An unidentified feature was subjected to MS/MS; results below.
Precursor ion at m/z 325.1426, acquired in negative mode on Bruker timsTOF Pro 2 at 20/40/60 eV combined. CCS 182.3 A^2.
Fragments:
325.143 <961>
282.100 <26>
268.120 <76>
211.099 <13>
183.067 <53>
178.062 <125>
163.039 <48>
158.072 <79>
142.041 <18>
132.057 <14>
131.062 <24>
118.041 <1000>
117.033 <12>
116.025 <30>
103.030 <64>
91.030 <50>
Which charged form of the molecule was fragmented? [M-H]-. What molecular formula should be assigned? C16H18N6O2. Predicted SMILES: n1cc(NC2CCN(c3cc(=O)n(C)c(=O)n3C)C2)ccc1C#N.
